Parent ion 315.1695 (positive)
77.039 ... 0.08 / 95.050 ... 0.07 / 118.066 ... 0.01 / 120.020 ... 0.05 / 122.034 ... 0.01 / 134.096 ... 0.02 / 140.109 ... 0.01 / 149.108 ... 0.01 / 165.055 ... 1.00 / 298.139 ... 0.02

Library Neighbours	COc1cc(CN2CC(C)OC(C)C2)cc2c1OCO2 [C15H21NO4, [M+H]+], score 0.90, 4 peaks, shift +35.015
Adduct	[M+H]+
Formula	C18H22N2O3
Fragments	165.055 C9H9O3+, 95.050 C6H7O+, 77.039 C6H5+
Name	3-({[(7-methoxy-1,3-dioxaindan-5-yl)methyl]amino}methyl)-N,N-dimethylaniline
Smiles	COc1cc(CNCc2cccc(N(C)C)c2)cc2c1OCO2
Instrument	Bruker timsTOF Pro 2
Collision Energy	20/40/60 eV combined
Ccs	182.0
